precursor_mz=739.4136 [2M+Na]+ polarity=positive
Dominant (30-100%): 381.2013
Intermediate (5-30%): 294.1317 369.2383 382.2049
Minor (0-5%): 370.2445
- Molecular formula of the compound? C18H26N6O2
- PRECURSOR_FORMULA: C36H52N12NaO4+
- Fragmentation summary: 381.2013 C18H26N6NaO2+; 294.1317 C14H17N5NaO+
- Groups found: amide; alcohol; tertiary amine; pyridine; piperidine
- Compound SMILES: CN(C)C(=O)CC1(O)CCCN(Cc2cn(Cc3cccnc3)nn2)C1
- MS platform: Bruker timsTOF Pro 2
- Which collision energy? stepped 20/40/60 eV
- Collision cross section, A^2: 267.5
